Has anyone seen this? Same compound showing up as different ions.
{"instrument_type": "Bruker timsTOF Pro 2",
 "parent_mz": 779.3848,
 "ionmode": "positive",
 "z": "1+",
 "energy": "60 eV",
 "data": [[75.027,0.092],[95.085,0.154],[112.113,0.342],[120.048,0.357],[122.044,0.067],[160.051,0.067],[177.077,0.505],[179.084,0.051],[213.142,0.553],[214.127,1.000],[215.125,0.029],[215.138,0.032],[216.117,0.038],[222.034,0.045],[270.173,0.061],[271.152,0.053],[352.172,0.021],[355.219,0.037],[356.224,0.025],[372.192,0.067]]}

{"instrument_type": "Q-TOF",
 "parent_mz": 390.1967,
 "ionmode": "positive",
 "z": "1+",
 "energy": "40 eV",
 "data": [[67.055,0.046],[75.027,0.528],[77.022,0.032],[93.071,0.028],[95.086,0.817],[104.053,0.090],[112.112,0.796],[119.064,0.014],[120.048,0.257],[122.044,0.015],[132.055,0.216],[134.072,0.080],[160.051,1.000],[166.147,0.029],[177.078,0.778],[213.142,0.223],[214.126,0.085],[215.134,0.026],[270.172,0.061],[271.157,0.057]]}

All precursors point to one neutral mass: 389.1888 from 779.3848 as [2M+H]+, 389.1894 from 390.1967 as [M+H]+.
Proposed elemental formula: C19H27N5O2S
Fragment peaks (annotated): from the [2M+H]+ precursor, 214.127 C11H20NOS+, 177.077 C8H9N4O+, 120.048 C4H10NOS+, 112.113 C7H14N+, 95.085 C7H11+
Structure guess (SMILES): CSC(C)C(=O)NC1(CNC(=O)c2cnc3c(c2)ncn3C)CCCCC1
